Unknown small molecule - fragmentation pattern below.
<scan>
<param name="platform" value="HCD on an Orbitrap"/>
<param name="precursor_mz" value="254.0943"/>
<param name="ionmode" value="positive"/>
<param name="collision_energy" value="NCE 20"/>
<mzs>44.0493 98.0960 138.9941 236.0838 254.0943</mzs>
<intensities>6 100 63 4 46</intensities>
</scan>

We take [M+H]+, so the intact neutral weighs 254.0943 - 1.0073 = 253.0870 Da.
formula_candidates=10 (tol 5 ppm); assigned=C13H16ClNO2; error=+0.3 ppm; rdbe=6
Assigned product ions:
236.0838 C13H15ClNO+, loss of water (H2O)
138.9941 C7H4ClO+, loss of C6H13NO
98.0960 C6H12N+, loss of C7H5ClO2
44.0493 C2H6N+, loss of C11H11ClO2
Pretty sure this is c1cc(Cl)ccc1C(=O)N1CCCCC1CO - formula checks out as C13H16ClNO2.
